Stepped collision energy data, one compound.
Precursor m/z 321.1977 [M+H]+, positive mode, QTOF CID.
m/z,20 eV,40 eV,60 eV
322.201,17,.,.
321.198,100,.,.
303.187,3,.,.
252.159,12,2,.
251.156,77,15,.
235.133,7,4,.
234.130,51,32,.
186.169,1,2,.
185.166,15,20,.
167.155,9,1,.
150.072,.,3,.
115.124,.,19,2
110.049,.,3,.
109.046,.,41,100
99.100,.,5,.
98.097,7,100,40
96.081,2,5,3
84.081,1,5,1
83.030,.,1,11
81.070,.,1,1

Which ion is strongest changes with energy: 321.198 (C18H26FN2O2+) at the low end, 109.046 (C7H6F+) at the high end.
Fragments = 251.156 C14H20FN2O+, 234.130 C14H17FNO+, 185.166 C10H21N2O+, 115.124 C6H15N2+, 109.046 C7H6F+, 98.097 C6H12N+
Formula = C18H25FN2O2
Smiles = CC(C)C(=O)NCC1CCCN(C(=O)Cc2cccc(F)c2)C1
